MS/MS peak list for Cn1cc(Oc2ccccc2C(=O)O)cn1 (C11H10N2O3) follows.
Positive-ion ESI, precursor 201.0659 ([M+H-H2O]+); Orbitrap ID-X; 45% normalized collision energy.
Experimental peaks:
MAJOR, above 30% of base peak: 42.034 91.054 105.033 [C7H5O+] 121.028 [C7H5O2+] 133.028 146.060 147.044 160.039 174.055 201.066 [C11H9N2O2+] | MODERATE, 5-30%: 99.055 [C4H7N2O+]
